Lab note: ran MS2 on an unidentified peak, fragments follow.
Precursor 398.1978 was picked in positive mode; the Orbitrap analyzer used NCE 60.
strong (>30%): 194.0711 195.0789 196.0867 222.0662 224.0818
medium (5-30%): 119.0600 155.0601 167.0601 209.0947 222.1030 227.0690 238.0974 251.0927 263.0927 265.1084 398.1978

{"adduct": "[M+H]+", "neutral_mass": "397.1903", "precursor_ion": "C24H24N5O+", "fragments": "265.1084 C15H13N4O+, 251.0927 C14H11N4O+, 224.0818 C13H10N3O+, 222.0662 C13H8N3O+, 196.0867 C12H10N3+, 195.0789 C12H9N3+, 194.0711 C12H8N3+, 167.0601 C11H7N2+", "formula": "C24H23N5O", "rdbe": "16", "groups": "amide; aniline nitrogen; benzene ring; pyridine; piperazine; imidazole", "smiles": "Cc1ccccc1N1CCN(C(=O)c2ccc(-n3cnc4ccccc43)nc2)CC1"}
